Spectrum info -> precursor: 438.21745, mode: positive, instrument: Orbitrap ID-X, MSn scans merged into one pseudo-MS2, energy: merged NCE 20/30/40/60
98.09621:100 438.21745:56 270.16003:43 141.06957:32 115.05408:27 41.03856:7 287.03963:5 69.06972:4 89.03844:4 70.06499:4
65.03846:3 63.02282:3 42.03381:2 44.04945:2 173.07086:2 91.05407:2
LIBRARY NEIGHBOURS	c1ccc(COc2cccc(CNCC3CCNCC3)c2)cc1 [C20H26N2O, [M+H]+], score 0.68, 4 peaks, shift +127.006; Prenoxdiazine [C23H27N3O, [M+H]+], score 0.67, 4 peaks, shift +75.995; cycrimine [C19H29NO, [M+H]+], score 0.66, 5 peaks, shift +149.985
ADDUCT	[M+H]+
FORMULA	C28H27N3O2
FRAGMENTS	270.16003 C16H20N3O+, 141.06957 C11H9+, 98.09621 C6H12N+, 70.06499 C4H8N+, 69.06972 C5H9+, 41.03856 C3H5+
RDBE	17
SMILES	c1(CC(=O)N2CCC(Cn3nc(-c4ccccc4)ccc3=O)CC2)cccc2ccccc12
